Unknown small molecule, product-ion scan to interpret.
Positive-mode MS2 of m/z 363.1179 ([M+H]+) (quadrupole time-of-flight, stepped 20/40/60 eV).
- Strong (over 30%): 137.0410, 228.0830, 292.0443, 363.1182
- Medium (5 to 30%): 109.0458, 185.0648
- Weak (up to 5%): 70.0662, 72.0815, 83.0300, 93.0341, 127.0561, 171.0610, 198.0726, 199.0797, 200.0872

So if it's [M+H]+, the molecule itself is 363.1179 - 1.0073 = 362.1106 Da.
Of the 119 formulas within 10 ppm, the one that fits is C18H19FN2O3S (+1.6 ppm, RDBE 10).
Sub-formulas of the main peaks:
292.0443 C14H11FNO3S+, loss of pyrrolidine (C4H9N)
228.0830 C14H11FNO+, loss of C4H9NO2S
109.0458 C7H6F+, loss of C11H14N2O3S; fluorobenzyl
These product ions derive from Cc1cc(C(=O)Nc2ccc(S(=O)(=O)N3CCCC3)cc2)ccc1F, molecular formula C18H19FN2O3S.
Similar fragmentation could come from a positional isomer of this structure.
